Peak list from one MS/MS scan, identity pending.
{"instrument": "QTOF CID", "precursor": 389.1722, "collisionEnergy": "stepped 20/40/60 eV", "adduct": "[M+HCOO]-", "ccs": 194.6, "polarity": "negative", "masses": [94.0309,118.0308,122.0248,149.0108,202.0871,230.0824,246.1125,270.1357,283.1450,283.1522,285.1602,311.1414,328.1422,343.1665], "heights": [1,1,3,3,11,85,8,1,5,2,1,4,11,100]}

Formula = C19H24N2O4
Smiles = C(Oc1cc(NC(=O)C2C3CCCC32)ccc1OC)C(=O)NC1CC1
